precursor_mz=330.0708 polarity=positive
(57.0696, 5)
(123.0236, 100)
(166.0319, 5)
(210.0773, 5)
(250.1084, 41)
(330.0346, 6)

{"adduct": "[M+H]+", "formula": "C16H12FN3O2S", "instrument": "Orbitrap ID-X", "collision_energy": "NCE 45"}
